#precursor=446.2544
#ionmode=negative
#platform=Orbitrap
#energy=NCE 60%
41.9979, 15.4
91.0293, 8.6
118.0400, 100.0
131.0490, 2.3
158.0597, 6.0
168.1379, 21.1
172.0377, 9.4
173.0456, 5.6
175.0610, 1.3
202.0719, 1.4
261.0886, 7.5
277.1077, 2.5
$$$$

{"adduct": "[M-H]-", "formula": "C26H33N5O2", "smiles": "CC(C)C1CCC(C(=O)NC(Cc2ccccc2)C(=O)NCc2nnc3ccccn23)CC1"}
